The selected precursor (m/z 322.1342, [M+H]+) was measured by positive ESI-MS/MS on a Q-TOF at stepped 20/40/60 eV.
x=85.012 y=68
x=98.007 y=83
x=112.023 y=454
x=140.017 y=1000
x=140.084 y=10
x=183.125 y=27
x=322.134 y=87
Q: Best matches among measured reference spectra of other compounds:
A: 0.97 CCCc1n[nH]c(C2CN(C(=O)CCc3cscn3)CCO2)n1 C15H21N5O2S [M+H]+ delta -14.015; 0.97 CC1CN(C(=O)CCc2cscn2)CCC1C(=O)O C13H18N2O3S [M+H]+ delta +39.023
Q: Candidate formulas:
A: C14H19N5O2S (+3.0 ppm), C8H21F2N5O4S (-4.1 ppm), C11H23ClF3N3S (+5.0 ppm), C9H17F2N9S (-8.2 ppm); 46 CHNOPSFCl formulas within 10 ppm
Q: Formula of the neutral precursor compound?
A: C14H19N5O2S
Q: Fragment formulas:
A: 140.017 C6H6NOS+; 112.023 C5H6NS+; 98.007 C4H4NS+
Q: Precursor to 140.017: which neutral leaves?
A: C8H14N4O
Q: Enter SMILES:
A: CCc1n[nH]c(C2CN(C(=O)CCc3cscn3)CCO2)n1
